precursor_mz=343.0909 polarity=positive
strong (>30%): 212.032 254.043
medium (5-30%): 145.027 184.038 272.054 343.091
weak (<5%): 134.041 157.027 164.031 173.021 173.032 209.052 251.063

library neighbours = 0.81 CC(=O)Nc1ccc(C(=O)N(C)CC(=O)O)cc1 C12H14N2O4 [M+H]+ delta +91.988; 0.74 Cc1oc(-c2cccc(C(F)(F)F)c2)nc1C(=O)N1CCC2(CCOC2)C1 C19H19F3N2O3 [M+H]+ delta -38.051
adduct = [M+H]+
formula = C15H13F3N2O4
rdbe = 9
groups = ester; amide; benzene ring; trifluoromethyl
smiles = Cc1onc(-c2ccc(C(F)(F)F)cc2)c1C(=O)OC(C)C(N)=O
instrument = Bruker timsTOF Pro 2
collision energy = stepped 20/40/60 eV
ccs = 174.7
